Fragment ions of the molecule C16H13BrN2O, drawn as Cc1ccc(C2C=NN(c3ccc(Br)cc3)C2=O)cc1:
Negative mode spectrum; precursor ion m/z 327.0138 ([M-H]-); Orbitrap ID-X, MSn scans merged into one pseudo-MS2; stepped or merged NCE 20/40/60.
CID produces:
130.0661; 100% (C9H8N-)
78.9183; 66% (Br-)
327.0137; 63% (C16H12BrN2O-)
129.0584; 8% (C9H7N-)
